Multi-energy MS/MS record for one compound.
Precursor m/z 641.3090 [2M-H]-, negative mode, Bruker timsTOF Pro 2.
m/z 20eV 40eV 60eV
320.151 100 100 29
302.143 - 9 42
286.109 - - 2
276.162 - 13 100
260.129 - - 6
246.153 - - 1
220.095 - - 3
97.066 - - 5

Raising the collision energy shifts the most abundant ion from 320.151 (C17H22NO5-) to 276.162 (C16H22NO3-).
Best-fit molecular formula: C17H23NO5
Structure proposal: CC(C)(CC(=O)O)CC(=O)NCc1ccc2c(c1)OCCCO2
